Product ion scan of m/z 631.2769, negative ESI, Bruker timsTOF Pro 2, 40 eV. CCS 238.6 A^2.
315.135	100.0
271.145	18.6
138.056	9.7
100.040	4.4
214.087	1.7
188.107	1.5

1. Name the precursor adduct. [2M-H]-
2. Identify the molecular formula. C17H20N2O4
3. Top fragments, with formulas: 315.135 C17H19N2O4-, 271.145 C16H19N2O2-, 138.056 C7H8NO2-, 100.040 C4H6NO2-
4. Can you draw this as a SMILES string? Cc1ccc(CN2CC(C(=O)NC3(C(=O)O)CC3)CC2=O)cc1
